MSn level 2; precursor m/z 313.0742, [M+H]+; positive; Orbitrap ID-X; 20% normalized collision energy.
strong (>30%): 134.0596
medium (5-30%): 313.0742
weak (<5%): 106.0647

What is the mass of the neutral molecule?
312.0666
Formula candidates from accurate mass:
C11H18Cl2F4O (-0.5 ppm), C17H13ClN2O2 (+1.2 ppm), C15H12N4O2S (-3.8 ppm); 38 CHNOPSFCl formulas within 5 ppm
Determine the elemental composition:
C17H13ClN2O2
2D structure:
c1cc(OC(=O)N(C)c2ccccc2)c2ccc(Cl)cc2n1
